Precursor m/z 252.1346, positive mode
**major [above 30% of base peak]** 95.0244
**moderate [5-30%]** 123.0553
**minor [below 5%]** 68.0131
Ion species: [M+H]+. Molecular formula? C12H17N3O3. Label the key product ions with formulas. 123.0553 C6H7N2O+; 95.0244 C4H3N2O+; 68.0131 C3H2NO+. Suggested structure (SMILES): CCn1cc(C(=O)N2CCC(C)(C(=O)O)C2)cn1. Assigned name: 1-(1-ethyl-1H-pyrazole-4-carbonyl)-3-methylpyrrolidine-3-carboxylic acid. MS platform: Bruker timsTOF Pro 2. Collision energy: 60 eV. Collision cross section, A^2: 157.3.
